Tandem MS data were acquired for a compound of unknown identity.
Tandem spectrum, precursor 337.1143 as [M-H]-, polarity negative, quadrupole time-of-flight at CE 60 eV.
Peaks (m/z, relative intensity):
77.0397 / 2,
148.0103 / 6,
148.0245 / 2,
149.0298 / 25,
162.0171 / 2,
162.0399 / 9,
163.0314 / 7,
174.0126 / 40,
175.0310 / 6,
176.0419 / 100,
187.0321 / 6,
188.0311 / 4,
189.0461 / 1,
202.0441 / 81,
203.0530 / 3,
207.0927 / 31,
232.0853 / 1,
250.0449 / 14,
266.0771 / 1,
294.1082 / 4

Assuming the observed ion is [M-H]-, M is 337.1143 + 1.0073 = 338.1216 Da.
10 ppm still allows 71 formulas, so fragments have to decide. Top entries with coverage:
C15H19FN4O2S +0.9 ppm, 94%
C18H18N4OS +4.3 ppm, 99%
C16H20FN2O3P +6.0 ppm, 94%
Since C18H18N4OS explains more fragment intensity than any rival, it was chosen (+4.3 ppm, RDBE 12).
Formulas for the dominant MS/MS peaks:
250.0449 C14H8N3S-, loss of C4H9NO
202.0441 C10H8N3S-, loss of C8H9NO
176.0419 C9H8N2S-, loss of C9H9N2O
174.0126 C8H4N3S-, loss of C10H13NO
148.0103 C7H4N2S-, loss of C11H13N2O
These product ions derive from NC(=O)C(Nc1ncnc2sc3c(c12)CCCC3)c1ccccc1, molecular formula C18H18N4OS.
